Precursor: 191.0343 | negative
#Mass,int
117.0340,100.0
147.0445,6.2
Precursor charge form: [M-H]-. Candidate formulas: C5H9ClN4O2 (+0.9 ppm), C8H10F2OS (-2.4 ppm), C5H8F4O3 (+3.2 ppm), C11H9FS (+3.5 ppm), C10H8O4 (-3.6 ppm). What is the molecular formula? C10H8O4. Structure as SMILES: O=C(O)c1oc2ccccc2c1CO. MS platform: Orbitrap ID-X. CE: NCE 20%.
